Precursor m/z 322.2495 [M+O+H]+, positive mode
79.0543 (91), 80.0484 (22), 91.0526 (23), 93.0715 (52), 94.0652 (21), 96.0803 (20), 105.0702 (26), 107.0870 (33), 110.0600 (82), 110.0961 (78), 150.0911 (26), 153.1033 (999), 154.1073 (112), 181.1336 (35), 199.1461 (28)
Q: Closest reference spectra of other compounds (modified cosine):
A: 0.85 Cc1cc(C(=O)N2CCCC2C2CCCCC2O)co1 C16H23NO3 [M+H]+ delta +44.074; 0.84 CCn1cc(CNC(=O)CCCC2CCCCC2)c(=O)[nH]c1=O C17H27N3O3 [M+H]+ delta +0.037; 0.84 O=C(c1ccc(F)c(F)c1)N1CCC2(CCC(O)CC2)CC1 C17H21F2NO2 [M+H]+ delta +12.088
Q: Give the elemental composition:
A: C18H31N3O
Q: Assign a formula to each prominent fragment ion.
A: 153.1033 C8H13N2O+, 110.0961 C7H12N+, 110.0600 C6H8NO+, 93.0715 C7H9+, 79.0543 C6H7+
Q: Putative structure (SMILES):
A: CCCN1CCC(CNC(=O)N2CC3CC=CCC3C2)CC1
Q: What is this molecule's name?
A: N-[(1-propylpiperidin-4-yl)methyl]-2,3,3a,4,7,7a-hexahydro-1H-isoindole-2-carboxamide
Q: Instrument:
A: Bruker timsTOF Pro 2
Q: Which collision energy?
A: 60 eV
Q: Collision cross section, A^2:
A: 182.4
